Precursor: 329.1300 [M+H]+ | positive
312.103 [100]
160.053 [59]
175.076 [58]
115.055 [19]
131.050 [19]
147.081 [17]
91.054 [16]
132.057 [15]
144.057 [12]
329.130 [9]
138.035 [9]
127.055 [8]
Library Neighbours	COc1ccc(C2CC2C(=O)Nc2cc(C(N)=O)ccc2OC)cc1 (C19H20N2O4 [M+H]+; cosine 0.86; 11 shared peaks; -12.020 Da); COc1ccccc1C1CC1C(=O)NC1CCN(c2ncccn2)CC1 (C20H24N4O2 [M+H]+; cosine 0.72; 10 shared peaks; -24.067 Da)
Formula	C18H17FN2O3
Smiles	COc1cccc(C2CC2C(=O)Nc2ccc(F)c(C(N)=O)c2)c1
Instrument	Bruker timsTOF Pro 2
Collision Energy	20/40/60 eV combined
Ccs	169.7
